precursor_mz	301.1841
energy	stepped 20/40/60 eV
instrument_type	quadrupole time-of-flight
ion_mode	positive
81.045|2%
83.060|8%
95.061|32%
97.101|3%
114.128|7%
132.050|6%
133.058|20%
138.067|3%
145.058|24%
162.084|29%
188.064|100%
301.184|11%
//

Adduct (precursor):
[M+H]+
Suggest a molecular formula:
C14H22F2N4O
Interpreted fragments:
188.064 C7H8F2N3O+, 162.084 C6H10F2N3+, 145.058 C6H7F2N2+, 133.058 C5H7F2N2+, 132.050 C5H6F2N2+, 114.128 C7H16N+, 95.061 C5H7N2+, 83.060 C4H7N2+
Putative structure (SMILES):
CC1(CNC(=O)NCCc2nccn2C(F)F)CCCC1
